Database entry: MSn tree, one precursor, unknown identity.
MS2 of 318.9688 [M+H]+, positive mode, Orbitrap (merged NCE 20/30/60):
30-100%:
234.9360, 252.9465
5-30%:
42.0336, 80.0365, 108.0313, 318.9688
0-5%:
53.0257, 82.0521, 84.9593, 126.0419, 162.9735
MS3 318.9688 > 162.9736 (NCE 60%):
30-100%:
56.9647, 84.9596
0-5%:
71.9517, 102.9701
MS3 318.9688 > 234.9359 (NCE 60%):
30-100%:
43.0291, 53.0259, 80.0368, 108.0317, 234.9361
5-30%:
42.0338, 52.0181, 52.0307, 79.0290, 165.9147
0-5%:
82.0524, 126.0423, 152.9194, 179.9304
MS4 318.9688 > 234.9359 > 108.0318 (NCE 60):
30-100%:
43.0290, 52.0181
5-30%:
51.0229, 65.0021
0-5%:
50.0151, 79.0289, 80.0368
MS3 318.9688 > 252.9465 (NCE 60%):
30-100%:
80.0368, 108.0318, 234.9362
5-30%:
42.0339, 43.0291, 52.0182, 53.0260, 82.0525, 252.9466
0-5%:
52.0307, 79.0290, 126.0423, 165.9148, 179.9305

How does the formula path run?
C8H8IN4O2+ -(C3H4N2O)-> C5H4IN2O+ -(I)-> C5H4N2O+
Candidate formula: C8H7IN4O2. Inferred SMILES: Cn1cc(I)c(C(=O)Nc2ccon2)n1.
